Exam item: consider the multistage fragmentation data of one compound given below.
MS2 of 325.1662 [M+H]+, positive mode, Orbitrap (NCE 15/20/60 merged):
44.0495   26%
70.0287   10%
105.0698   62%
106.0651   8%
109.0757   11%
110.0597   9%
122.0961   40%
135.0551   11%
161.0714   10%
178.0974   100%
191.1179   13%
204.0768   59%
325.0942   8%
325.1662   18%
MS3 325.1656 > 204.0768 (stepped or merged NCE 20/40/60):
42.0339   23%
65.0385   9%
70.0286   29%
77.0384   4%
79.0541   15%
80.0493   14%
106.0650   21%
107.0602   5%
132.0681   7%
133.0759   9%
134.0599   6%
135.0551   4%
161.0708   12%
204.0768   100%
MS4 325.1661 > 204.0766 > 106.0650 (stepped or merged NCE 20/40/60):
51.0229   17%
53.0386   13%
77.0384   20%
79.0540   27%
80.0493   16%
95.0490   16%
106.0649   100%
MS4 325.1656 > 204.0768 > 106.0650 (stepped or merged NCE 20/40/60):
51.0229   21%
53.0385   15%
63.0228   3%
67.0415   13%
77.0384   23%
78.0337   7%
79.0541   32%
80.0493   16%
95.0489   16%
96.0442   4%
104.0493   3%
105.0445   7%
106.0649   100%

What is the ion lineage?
C18H21N4O2+ -(C8H11N)-> C10H10N3O2+
{"formula": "C18H20N4O2", "smiles": "C(Cc1ccccc1)NC(=O)NCCn1cc(-c2ccco2)cn1"}
